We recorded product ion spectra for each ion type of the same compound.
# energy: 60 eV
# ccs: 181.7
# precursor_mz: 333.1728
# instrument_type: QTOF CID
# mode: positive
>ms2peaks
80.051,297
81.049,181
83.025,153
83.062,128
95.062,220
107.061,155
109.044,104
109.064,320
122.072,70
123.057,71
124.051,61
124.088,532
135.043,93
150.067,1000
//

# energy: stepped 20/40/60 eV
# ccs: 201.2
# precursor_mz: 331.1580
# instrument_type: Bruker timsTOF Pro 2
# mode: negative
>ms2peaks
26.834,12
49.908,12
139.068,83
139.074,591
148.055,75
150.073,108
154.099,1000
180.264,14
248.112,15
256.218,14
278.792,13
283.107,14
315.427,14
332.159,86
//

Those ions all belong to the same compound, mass 332.1655 from 333.1728 as [M+H]+; 332.1653 from 331.1580 as [M-H]-.
FORMULA: C17H21FN4O2
FRAGMENTS: from the [M+H]+ precursor, 124.051 C5H6N3O+, 109.044 C7H6F+, 83.062 C4H7N2+
SMILES: COCCc1cc(NC(=O)NC2CC2c2ccc(F)cc2)n(C)n1
